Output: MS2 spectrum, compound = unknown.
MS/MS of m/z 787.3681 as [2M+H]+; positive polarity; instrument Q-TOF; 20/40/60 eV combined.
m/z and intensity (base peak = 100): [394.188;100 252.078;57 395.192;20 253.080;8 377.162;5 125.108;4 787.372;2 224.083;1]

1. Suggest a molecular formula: C21H23N5O3
2. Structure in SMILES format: Cn1c(=O)[nH]c2ncc(-c3cccc(C(=O)N4CCCC(CC(N)=O)C4)c3)cc21
3. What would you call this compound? 2-[1-(3-{1-methyl-2-oxo-1H,2H,3H-imidazo[4,5-b]pyridin-6-yl}benzoyl)piperidin-3-yl]acetamide
